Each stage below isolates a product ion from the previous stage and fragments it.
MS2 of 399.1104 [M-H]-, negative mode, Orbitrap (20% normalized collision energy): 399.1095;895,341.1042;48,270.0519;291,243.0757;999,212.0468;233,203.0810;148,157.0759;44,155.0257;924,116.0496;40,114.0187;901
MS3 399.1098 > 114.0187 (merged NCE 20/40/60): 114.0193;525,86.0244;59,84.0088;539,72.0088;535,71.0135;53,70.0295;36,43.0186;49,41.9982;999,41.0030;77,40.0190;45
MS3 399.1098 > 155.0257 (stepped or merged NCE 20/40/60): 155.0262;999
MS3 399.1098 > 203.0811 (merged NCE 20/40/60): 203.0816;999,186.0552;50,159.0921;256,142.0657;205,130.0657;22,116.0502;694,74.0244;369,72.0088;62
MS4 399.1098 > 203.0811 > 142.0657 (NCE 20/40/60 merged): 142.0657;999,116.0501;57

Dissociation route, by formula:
C21H20ClN2O4- -(C17H16ClNO)-> C4H4NO3-
C21H20ClN2O4- -(C10H9ClO2)-> C11H11N2O2- -(CH3NO2)-> C10H8N-
Q: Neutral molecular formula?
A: C21H21ClN2O4
Q: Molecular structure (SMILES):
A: c1cccc2[nH]cc(CC(NC(=O)COc3cc(C)c(Cl)c(C)c3)C(=O)O)c12
